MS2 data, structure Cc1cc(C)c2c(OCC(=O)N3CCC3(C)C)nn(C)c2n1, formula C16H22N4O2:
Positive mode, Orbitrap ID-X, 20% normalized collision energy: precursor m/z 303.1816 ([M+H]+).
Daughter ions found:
178.0976:8
190.0976:3
218.0926:12
247.1191:17
303.1817:100
